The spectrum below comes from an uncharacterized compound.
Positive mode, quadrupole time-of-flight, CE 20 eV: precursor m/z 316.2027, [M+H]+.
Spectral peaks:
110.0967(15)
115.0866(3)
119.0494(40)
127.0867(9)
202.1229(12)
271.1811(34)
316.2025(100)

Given [M+H]+, one obtains M = 316.2027 - 1.0073 = 315.1954 Da.
The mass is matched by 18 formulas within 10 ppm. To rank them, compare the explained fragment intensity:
C18H25N3O2 +2.4 ppm, 100%
C11H22FN9O +7.3 ppm, 70%
C9H27FN7O2P +2.0 ppm, 43%
C8H23F2N9O2 +3.6 ppm, 43%
Fragment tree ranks C18H25N3O2 first (+2.4 ppm, RDBE 8).
Here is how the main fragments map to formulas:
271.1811 C17H23N2O+, loss of formamide (or NH3 + CO) (CH3NO)
202.1229 C13H16NO+, loss of C5H10N2O
127.0867 C6H11N2O+, loss of C12H15NO
119.0494 C8H7O+, loss of C10H19N3O
110.0967 C7H12N+, loss of C11H14N2O2
Suggested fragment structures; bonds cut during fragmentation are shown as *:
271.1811 *C1CCCN1C1CCN(C(=O)c2ccccc2C)CC1
202.1229 *C1CCN(C(=O)c2ccccc2C)CC1
127.0867 *C(*)N1CCCC1C(N)=O
119.0494 *C(=O)c1ccccc1C
It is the C18H25N3O2 compound drawn as C1CCC(C(N)=O)N1C1CCN(C(=O)c2ccccc2C)CC1.
